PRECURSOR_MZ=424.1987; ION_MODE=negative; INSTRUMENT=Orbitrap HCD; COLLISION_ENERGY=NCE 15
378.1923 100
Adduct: [M+HCOO]-. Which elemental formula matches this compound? C21H25N5O2. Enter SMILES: CN(C)c1cc(CNC(=O)c2ccc3c(c2)[nH]c(=O)n3C2CCCC2)ccn1. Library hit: 1-cyclopentyl-N-{[2-(dimethylamino)pyridin-4-yl]methyl}-2-oxo-2,3-dihydro-1H-1,3-benzodiazole-5-carboxamide.
